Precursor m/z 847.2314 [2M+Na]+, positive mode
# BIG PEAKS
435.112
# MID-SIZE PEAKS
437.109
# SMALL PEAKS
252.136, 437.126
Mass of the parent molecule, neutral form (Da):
412.1205
Write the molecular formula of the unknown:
C20H20N4O4S
What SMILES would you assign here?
Cc1cc(C(=O)O)cc(S(=O)(=O)Nc2cccc(-c3nnc4n3CCC4)c2)c1C
Chemical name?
3,4-dimethyl-5-[(3-{5H,6H,7H-pyrrolo[2,1-c][1,2,4]triazol-3-yl}phenyl)sulfamoyl]benzoic acid
Instrument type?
Bruker timsTOF Pro 2
Which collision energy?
40 eV
Collision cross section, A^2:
278.9
